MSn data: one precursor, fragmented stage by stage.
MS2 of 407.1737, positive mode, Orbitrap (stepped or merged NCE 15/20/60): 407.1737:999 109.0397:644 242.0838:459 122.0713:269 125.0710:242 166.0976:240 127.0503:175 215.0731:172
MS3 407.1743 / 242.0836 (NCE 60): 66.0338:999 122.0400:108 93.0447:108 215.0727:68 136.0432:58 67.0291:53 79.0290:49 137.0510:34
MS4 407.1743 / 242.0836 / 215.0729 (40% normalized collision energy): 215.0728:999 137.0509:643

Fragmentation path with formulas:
C20H20FN8O+, minus C8H11N3O gives C12H9FN5+, minus CHN gives C11H8FN4+
adduct: [M+H]+
formula: C20H19FN8O
smiles: n1(C)ccc(C(=O)N(C)C2CN(c3ccc4nnc(-c5cccc(F)c5)n4n3)C2)n1
